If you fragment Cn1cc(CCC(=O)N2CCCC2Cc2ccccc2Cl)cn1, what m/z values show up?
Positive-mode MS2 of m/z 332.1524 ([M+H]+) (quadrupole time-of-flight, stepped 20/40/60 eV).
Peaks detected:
strong (>30%): 95.061 [C5H7N2+] 125.016 [C7H6Cl+] 196.089 [C11H15ClN+] 332.153 [C18H23ClN3O+]
medium (5-30%): 109.077 [C6H9N2+] 137.072 [C7H9N2O+]
Collision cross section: 175.3
